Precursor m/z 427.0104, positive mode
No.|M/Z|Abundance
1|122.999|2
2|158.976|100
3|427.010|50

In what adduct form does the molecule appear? [M+H]+
What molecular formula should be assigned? C18H16Cl2N2O2S2
What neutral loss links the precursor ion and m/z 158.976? C11H12N2O2S2
What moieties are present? sulfone, aniline nitrogen, thioether, benzene ring, aryl chloride
Structure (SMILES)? O=S1(=O)CC2N=C(SCc3c(Cl)cccc3Cl)N(c3ccccc3)C2C1
Which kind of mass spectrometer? Orbitrap ID-X
Collision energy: stepped or merged NCE 20/45/60
